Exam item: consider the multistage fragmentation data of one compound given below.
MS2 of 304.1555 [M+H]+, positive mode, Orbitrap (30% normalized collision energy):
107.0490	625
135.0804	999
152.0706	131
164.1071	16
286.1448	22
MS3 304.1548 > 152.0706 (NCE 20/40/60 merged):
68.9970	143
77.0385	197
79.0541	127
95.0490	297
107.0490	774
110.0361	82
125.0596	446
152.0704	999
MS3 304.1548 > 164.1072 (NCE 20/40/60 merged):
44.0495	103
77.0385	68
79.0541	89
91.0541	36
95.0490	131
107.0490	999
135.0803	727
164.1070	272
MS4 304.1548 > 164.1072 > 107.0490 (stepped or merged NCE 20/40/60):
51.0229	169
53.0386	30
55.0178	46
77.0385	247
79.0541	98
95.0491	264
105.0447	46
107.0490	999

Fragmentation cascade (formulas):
C17H22NO4+ -(C9H12O2)-> C8H10NO2+
C17H22NO4+ -(C7H8O3)-> C10H14NO+ -(C3H7N)-> C7H7O+
Give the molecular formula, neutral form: C17H21NO4
Into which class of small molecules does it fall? Phenethylamines
Name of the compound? fenoterol
What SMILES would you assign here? CC(Cc1ccc(O)cc1)NCC(O)c1cc(O)cc(O)c1
